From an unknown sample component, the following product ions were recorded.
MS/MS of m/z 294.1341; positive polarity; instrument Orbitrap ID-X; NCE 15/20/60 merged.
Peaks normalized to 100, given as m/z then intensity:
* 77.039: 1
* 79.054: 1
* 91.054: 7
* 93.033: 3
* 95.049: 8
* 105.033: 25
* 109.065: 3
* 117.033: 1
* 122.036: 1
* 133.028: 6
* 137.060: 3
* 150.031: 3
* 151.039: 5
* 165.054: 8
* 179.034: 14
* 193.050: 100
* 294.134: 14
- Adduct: [M+H]+
- What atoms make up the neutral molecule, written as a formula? C15H19NO5
- Proposed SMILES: COc1cc(C)c(C(=O)NCC2CCCO2)cc1C(=O)O
